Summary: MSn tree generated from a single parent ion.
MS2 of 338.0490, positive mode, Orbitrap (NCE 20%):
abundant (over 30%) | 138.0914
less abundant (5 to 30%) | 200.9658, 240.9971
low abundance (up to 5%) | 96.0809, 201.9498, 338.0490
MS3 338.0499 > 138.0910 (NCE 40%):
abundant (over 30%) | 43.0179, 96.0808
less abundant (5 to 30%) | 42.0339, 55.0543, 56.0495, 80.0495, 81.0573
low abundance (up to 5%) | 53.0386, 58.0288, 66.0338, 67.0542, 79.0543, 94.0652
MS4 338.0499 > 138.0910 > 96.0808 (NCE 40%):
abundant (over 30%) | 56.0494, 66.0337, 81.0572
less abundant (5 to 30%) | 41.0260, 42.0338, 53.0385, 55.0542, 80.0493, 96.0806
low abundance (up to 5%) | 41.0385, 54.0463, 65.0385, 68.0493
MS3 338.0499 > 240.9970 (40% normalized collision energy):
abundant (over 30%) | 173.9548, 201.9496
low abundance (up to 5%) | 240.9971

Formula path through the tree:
C14H17BrN3O2+ -(C6H5BrN2O)-> C8H12NO+ -(C2H2O)-> C6H10N+
C14H17BrN3O2+ -(C5H7NO)-> C9H10BrN2O+
adduct	[M+H]+
formula	C14H16BrN3O2
smiles	c1nc(C(=O)NC(C)(C)c2c(C)noc2C)ccc1Br
